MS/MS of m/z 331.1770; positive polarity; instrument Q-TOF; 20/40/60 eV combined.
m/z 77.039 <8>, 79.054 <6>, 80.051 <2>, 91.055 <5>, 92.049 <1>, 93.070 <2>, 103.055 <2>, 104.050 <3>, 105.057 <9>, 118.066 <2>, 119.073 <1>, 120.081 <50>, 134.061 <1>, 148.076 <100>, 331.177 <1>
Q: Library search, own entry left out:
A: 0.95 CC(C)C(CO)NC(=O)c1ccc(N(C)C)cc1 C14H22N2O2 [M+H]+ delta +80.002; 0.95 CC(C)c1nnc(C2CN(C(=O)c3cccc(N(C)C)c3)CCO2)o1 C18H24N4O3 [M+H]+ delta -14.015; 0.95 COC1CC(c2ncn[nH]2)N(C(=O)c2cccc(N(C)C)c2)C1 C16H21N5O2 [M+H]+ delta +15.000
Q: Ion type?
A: [M+H]+
Q: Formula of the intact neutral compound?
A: C17H22N4O3
Q: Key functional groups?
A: amide; aniline nitrogen; benzene ring
Q: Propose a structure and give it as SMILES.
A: Cc1noc(C2(NC(=O)c3cccc(N(C)C)c3)CCOCC2)n1
Q: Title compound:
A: 3-(dimethylamino)-N-[4-(3-methyl-1,2,4-oxadiazol-5-yl)oxan-4-yl]benzamide
